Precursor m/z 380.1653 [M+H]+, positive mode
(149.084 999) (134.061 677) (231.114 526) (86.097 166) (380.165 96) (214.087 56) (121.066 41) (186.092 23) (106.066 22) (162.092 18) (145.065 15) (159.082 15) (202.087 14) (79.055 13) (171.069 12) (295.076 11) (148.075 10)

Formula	C18H25N3O4S
Smiles	COc1ccc(C(CNS(=O)(=O)Cc2ccon2)N2CCCCC2)cc1
Instrument	Bruker timsTOF Pro 2
Collision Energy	20/40/60 eV combined
Ccs	186.8
